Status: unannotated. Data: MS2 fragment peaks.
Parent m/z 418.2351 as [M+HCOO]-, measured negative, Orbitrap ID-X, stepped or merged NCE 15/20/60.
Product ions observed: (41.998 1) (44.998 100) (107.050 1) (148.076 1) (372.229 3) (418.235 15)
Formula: C21H31N3O3
Groups: tertiary amine; urea; benzene ring; morpholine
Smiles: O=C(NCC1(N2CCOCC2)CCCCC1)NC1COc2ccccc2C1
